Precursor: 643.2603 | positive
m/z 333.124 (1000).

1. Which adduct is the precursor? [2M+Na]+
2. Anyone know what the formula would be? C15H22N2O3S
3. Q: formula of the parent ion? C30H44N4NaO6S2+
4. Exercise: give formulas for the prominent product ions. 333.124 C15H22N2NaO3S+
5. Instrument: Bruker timsTOF Pro 2
6. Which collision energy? 20/40/60 eV combined
7. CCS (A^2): 254.6
